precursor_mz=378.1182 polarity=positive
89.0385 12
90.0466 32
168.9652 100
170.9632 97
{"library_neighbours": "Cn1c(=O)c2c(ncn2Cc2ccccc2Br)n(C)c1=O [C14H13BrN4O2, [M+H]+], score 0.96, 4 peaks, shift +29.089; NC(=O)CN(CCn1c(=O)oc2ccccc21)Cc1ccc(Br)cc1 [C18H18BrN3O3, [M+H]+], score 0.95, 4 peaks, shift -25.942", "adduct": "[M+H]+", "formula": "C18H24BrN3O", "fragments": "168.9652 C7H6Br+, 90.0466 C7H6+, 89.0385 C7H5+", "smiles": "CC(C)(C)CC(=O)N(CCn1ccnc1)Cc1ccccc1Br", "instrument": "Bruker timsTOF Pro 2", "collision_energy": "60 eV", "ccs": "181.0"}
